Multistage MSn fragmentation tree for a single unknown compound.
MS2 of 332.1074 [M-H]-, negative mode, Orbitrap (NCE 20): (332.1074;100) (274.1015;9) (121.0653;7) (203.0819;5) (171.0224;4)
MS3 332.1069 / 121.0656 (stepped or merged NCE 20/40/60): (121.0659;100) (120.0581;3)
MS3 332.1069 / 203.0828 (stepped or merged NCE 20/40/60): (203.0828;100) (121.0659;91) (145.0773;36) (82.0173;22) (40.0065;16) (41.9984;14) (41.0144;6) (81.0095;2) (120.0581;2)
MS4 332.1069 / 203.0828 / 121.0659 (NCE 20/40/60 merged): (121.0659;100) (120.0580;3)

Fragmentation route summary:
C16H18N3O3S-, minus C8H9N3O2S gives C8H9O-
Formula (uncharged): C16H19N3O3S
What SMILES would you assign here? C1(c2nnc(NC(=O)COc3c(C)cccc3C)s2)CCCO1
Identified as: 2-(2,6-dimethylphenoxy)-N-(5-tetrahydro-2-furanyl-1,3,4-thiadiazol-2-yl)acetamide
